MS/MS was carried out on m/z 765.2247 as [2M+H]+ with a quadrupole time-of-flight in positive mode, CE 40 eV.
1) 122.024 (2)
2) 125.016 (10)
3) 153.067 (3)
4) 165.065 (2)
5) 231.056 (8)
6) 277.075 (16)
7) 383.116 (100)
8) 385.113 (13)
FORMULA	C21H19ClN2O3
FRAGMENTS	383.116 C21H20ClN2O3+, 277.075 C14H14ClN2O2+, 125.016 C7H6Cl+
DIAGNOSTIC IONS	125.016 = chlorobenzyl
GROUPS	amide, phenol, benzene ring, pyridine, aryl chloride
SMILES	CN(Cc1ccc(O)cc1)C(=O)c1ccc(=O)n(Cc2ccccc2Cl)c1
